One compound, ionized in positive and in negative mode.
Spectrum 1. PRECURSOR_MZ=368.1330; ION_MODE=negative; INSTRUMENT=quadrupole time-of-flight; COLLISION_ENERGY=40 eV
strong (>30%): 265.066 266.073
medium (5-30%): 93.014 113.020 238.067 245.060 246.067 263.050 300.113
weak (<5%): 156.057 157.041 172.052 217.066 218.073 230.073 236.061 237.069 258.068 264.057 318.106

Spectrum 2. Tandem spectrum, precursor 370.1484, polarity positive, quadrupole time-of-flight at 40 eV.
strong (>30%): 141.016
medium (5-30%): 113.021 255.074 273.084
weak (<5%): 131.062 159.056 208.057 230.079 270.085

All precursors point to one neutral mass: 369.1403 from 368.1330 as [M-H]-, 369.1411 from 370.1484 as [M+H]+.
{"formula": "C19H17F2N5O", "fragments": "from the [M-H]- precursor, 156.057 C9H6N3-; 113.020 C6H3F2-; 93.014 C6H2F-", "smiles": "Cc1cccc(-c2nnnn2C2CC2C)c1NC(=O)c1cc(F)ccc1F"}
